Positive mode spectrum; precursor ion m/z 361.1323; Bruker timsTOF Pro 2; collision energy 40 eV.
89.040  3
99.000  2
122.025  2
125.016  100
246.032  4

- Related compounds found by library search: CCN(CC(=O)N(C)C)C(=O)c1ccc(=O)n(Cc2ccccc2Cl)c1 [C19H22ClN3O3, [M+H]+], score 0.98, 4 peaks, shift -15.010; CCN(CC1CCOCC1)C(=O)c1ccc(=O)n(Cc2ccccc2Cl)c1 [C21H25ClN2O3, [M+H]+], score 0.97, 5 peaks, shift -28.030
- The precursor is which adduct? [M+H]+
- Empirical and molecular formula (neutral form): C19H21ClN2O3
- Assign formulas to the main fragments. 246.032 C13H9ClNO2+, 125.016 C7H6Cl+
- Which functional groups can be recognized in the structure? amide, benzene ring, pyridine, aryl chloride
- Can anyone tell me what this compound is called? 1-[(2-chlorophenyl)methyl]-N-methyl-6-oxo-N-[(oxolan-2-yl)methyl]-1,6-dihydropyridine-3-carboxamide
- Resolved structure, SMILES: c1(C(=O)N(C)CC2CCCO2)ccc(=O)n(Cc2ccccc2Cl)c1
